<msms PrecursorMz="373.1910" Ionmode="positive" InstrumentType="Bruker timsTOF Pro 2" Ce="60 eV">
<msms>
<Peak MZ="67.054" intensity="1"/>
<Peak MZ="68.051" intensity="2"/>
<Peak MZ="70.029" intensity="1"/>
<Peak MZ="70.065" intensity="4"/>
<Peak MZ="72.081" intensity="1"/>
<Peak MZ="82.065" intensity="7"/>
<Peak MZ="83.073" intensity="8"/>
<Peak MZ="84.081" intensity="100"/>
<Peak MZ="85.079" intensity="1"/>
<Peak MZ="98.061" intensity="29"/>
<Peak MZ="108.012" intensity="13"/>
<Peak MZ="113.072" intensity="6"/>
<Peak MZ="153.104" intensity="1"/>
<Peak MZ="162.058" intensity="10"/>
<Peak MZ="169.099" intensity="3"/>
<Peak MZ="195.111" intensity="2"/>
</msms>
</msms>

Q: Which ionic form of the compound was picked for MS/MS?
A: [M+H]+
Q: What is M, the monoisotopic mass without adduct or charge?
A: 372.1831
Q: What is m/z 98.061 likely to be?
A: C5H8NO+
Q: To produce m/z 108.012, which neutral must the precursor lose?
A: C14H23N3O2
Q: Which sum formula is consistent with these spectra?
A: C16H28N4O4S
Q: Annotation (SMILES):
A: S(C)(=O)(=O)N1CCC(N2CCN(C(=O)C(=O)N3CCCC3)CC2)CC1
